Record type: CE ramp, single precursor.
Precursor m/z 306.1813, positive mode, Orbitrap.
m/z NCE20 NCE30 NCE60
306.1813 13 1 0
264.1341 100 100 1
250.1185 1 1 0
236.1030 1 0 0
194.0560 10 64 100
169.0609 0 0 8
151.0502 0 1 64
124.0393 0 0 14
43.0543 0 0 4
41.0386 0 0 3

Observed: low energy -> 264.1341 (C13H18N3O3+) base peak; high energy -> 194.0560 (C8H8N3O3+) base peak.
- What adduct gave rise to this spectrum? [M+H]+
- List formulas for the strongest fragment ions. 264.1341 C13H18N3O3+; 194.0560 C8H8N3O3+
- Identify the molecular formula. C16H23N3O3
- What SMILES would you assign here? c1cnc2c(c1OCCC)c(=O)n(CCC(C)C)c(=O)n2C
